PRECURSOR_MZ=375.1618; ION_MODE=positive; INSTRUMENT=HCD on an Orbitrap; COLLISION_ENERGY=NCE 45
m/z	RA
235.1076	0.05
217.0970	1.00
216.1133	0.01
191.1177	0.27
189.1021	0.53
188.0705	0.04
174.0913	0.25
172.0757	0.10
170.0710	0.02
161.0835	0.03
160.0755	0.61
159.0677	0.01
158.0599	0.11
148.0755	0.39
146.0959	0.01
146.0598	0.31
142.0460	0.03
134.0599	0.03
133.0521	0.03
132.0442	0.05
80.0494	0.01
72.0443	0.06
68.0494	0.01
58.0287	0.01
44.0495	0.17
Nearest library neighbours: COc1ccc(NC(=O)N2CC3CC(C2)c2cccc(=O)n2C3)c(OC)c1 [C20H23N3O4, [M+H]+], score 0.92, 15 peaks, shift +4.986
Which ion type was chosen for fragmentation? [M+H]+
Formulas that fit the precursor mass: C22H19FN4O (+0.6 ppm), C14H20F6N4O (+1.1 ppm), C19H20F2N4O2 (-2.4 ppm), C14H32ClN2O3PS (-3.9 ppm), C9H24ClFN10OS (+4.7 ppm); 53 CHNOPSFCl formulas within 5 ppm
Q: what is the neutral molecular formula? C19H20F2N4O2
Give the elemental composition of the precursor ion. C19H21F2N4O2+
Annotated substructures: urea, pyridine, piperidine, aryl fluoride
Connectivity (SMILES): C1C2CC(CN1C(=O)NC(C)c1c(F)cncc1F)Cn1c2cccc1=O
